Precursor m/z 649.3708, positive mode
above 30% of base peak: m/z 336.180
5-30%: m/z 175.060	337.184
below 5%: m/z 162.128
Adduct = [2M+Na]+
Neutral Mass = 313.1903
Formula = C17H23N5O
Fragments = 336.180 C17H23N5NaO+; 175.060 C6H8N4NaO+
Groups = urea, benzene ring
Smiles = CCc1ccc2c(c1)CCN(C(=O)NCc1cn(CC)nn1)C2
Instrument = Bruker timsTOF Pro 2
Collision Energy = 40 eV
Ccs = 257.5
